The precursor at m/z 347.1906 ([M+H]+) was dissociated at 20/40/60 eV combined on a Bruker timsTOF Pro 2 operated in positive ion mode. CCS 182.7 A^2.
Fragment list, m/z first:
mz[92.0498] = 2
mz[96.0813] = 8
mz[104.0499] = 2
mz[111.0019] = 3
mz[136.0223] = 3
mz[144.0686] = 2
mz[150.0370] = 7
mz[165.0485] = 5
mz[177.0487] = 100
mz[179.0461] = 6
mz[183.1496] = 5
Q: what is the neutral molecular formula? C18H26N4OS
Putative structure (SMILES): CCCC(=O)NC1CCCN(Cc2c(C3CC3)nc3sccn23)C1
